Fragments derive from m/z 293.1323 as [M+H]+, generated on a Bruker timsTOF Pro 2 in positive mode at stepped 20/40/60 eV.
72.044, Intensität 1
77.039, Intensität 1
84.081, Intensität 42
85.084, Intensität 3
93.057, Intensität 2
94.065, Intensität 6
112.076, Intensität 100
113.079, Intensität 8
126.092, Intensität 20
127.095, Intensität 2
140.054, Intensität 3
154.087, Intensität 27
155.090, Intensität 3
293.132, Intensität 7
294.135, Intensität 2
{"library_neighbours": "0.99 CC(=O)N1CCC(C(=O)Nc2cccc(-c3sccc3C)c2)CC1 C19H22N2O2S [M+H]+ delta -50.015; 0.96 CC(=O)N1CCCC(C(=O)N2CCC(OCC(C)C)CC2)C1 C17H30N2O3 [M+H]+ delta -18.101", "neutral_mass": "292.1245", "candidate_formulas": "C15H20N2O2S (+1.6 ppm), C13H22FO4P (+3.6 ppm), C10H21ClN6S (+4.6 ppm), C14H25ClO2S (-4.6 ppm), C7H16F4N6O2 (-7.1 ppm); 31 CHNOPSFCl formulas within 10 ppm", "formula": "C15H20N2O2S", "smiles": "CSc1ccccc1NC(=O)C1CCN(C(C)=O)CC1"}
